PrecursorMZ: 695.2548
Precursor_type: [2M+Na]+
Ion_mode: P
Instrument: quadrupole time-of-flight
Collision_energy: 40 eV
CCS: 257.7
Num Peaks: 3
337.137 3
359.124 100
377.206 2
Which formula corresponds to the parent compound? C17H16N6O2
